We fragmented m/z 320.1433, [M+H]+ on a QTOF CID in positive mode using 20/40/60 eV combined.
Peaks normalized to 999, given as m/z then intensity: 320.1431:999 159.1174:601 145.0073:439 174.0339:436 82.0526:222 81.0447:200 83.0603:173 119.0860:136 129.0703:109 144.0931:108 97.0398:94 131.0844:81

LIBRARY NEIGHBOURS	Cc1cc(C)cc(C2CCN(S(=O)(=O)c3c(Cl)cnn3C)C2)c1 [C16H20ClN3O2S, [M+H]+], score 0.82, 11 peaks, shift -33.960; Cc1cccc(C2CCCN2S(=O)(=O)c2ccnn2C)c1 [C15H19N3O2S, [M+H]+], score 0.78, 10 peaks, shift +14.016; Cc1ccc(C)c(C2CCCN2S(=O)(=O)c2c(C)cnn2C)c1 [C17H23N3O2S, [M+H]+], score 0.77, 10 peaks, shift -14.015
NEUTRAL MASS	319.1354
FORMULA	C16H21N3O2S
SMILES	Cc1ccc(C2CCN(S(=O)(=O)c3ccnn3C)C2)c(C)c1
